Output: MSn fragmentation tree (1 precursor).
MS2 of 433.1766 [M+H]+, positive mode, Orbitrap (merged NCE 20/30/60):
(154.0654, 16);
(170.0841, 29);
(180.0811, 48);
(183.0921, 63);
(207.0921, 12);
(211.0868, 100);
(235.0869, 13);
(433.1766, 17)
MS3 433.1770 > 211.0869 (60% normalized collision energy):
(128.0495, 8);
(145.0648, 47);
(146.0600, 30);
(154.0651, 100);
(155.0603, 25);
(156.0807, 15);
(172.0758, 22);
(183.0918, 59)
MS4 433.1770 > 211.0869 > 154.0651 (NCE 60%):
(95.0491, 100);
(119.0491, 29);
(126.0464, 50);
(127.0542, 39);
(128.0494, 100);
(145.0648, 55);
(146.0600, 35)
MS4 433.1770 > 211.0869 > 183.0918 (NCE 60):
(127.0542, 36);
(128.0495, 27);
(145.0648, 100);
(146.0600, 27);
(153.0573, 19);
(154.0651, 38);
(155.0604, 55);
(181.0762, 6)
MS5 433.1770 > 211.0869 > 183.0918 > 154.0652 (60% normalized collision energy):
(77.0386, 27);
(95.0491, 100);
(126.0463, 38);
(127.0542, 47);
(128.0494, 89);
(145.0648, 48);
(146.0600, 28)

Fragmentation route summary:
C26H21N6O+ -(C13H10N4)-> C13H11N2O+ -(C2H3NO)-> C11H8N+
C26H21N6O+ -(C13H10N4)-> C13H11N2O+ -(CO)-> C12H11N2+ -(CH3N)-> C11H8N+
FORMULA: C26H20N6O
NAME: IWP-O1
SMILES: O=C(Cn1nnc(-c2ccncc2)c1-c1ccccc1)Nc1ccc(-c2ccccc2)cn1
